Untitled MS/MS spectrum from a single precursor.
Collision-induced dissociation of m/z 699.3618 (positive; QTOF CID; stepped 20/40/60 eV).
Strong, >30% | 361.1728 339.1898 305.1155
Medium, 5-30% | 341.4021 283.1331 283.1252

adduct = [2M+Na]+
neutral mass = 338.1855
precursor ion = C36H44N12NaO2+
formula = C18H22N6O
smiles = c1ccc(NC(=O)c2cnn(C(C)(C)C)c2C)cc1-c1nncn1C
name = 1-tert-butyl-5-methyl-N-[3-(4-methyl-4H-1,2,4-triazol-3-yl)phenyl]-1H-pyrazole-4-carboxamide
